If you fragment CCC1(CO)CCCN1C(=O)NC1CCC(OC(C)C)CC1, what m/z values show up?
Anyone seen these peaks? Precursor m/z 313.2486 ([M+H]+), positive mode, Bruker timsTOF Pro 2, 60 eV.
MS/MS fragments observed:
ABUNDANT [> 30 %]: [71.050 [C4H7O+], 79.055 [C6H7+], 81.070 [C6H9+], 95.086 [C7H11+]]
LESS ABUNDANT [5–30 %]: [67.055 [C5H7+], 96.081 [C6H10N+], 112.112 [C7H14N+], 113.096 [C7H13O+]]
CCS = 179.7
